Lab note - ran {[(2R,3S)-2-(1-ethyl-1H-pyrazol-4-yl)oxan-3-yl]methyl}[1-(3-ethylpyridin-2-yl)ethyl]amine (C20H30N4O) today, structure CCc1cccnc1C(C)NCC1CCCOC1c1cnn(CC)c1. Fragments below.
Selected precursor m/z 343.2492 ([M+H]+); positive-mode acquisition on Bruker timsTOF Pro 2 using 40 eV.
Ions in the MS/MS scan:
118.066; 5% (C8H8N+) / 134.097; 100% (C9H12N+) / 163.124; 24% (C10H15N2+) / 188.071; 15%
